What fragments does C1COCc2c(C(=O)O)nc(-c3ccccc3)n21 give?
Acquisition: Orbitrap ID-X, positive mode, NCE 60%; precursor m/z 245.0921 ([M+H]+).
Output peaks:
68.0494  46.9 / 91.0542  14.2 / 96.0444  20.7 / 104.0494  73.6 / 105.0335  11.5 / 115.0542  22.8 / 116.0495  69.5 / 128.0495  100.0 / 142.0652  18.4 / 155.0603  45.1 [C10H7N2+] / 169.0761  44.5 [C11H9N2+] / 171.0554  64.6 [C10H7N2O+] / 197.0709  11.2 [C12H9N2O+] / 199.0866  9.4 [C12H11N2O+] / 227.0815  14.6 [C13H11N2O2+] / 245.0918  47.4 [C13H13N2O3+]
